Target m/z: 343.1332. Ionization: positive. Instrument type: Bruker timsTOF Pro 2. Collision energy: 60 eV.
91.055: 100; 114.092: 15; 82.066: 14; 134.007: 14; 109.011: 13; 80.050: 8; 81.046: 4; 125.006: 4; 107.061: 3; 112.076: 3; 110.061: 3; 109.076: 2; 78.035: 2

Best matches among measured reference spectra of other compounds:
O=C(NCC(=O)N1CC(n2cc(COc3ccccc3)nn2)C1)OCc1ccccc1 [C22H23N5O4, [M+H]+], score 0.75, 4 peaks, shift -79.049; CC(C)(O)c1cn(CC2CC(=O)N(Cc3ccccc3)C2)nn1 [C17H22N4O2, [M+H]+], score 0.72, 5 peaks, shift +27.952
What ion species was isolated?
[M+H]+
Possible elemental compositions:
C14H28FO2PS2 (+2.0 ppm), C20H19FO4 (-2.4 ppm), C15H22N2O5S (+2.9 ppm), C8H17ClF2N10O (+4.6 ppm); 73 CHNOPSFCl formulas within 10 ppm
Formula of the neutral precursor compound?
C15H22N2O5S
Substructure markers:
91.055 = benzyl/tropylium
Deduced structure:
COCc1ccccc1S(=O)(=O)N1CCCC1(COC)C(N)=O
